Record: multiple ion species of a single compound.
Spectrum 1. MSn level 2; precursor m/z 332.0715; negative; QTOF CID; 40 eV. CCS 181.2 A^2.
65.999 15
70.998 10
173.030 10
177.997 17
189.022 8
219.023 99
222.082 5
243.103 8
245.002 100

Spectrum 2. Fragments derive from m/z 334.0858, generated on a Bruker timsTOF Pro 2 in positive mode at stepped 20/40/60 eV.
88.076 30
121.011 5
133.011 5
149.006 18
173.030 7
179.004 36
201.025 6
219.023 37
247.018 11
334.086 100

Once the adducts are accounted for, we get 333.0788 from 332.0715 as [M-H]-; 333.0785 from 334.0858 as [M+H]+.
{"formula": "C15H15N3O4S", "fragments": "from the [M+H]+ precursor, 247.018 C11H7N2O3S+, 219.023 C10H7N2O2S+, 179.004 C8H5NO2S+, 173.030 C10H7NS+, 88.076 C4H10NO+", "smiles": "O=C(Cc1nc(-c2ccc([N+](=O)[O-])cc2)cs1)N1CCOCC1", "name": "1-(morpholin-4-yl)-2-[4-(4-nitrophenyl)-1,3-thiazol-2-yl]ethan-1-one"}
